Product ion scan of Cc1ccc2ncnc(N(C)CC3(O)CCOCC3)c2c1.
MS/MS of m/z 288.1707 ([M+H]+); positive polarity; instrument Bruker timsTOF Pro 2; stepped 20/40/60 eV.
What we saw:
118.066 2
132.070 4
143.061 3
144.057 2
145.077 6
161.072 8
171.080 2
172.088 4
174.104 42
186.104 12
288.172 100
